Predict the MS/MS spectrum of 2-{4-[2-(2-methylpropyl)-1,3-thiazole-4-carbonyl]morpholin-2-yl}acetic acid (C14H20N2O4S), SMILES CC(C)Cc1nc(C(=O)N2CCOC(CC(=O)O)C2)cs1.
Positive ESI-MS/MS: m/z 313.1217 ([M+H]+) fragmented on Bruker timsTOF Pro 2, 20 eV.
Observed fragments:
110.0601 36 C6H8NO+
128.0711 5 C6H10NO2+
168.0481 38 C8H10NOS+
170.0451 3 C7H8NO4+
186.0583 9
211.0893 3 C10H15N2OS+
229.1008 3 C10H17N2O2S+
253.1006 27 C12H17N2O2S+
295.1116 7 C14H19N2O3S+
313.1221 100 C14H21N2O4S+
Collision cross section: 171.7
